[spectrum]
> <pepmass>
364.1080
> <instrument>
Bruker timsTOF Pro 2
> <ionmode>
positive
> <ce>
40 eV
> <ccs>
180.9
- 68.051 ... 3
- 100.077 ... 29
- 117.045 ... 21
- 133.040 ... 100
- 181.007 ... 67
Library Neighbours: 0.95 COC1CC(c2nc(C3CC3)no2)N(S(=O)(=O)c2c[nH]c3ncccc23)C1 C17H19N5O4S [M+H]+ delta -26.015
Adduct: [M+H]+
Candidate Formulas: C23H13N3O2 (-0.1 ppm), C15H17N5O4S (+1.6 ppm), C16H18N3O5P (+6.4 ppm), C12H21N5O4S2 (-7.6 ppm), C13H27Cl2NO4S (-8.4 ppm); 106 CHNOPSFCl formulas within 10 ppm
Formula: C15H17N5O4S
Smiles: o1nc(C)nc1C1CC(OC)CN1S(=O)(=O)c1c[nH]c2ncccc12
